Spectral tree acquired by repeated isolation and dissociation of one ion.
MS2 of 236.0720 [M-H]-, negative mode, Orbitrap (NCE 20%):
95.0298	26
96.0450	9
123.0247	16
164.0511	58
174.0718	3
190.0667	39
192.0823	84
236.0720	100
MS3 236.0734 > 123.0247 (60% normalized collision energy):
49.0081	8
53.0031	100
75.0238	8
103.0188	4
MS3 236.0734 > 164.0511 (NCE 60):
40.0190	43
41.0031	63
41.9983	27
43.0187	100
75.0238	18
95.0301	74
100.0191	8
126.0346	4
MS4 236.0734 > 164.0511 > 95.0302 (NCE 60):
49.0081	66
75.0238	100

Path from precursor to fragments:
C12H11FNO3- -(C5H7NO2)-> C7H4FO-
C12H11FNO3- -(FH5O3)-> C12H6N-
1. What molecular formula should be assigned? C12H12FNO3
2. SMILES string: c1cc(F)ccc1C(=O)N1CCCC1C(=O)O
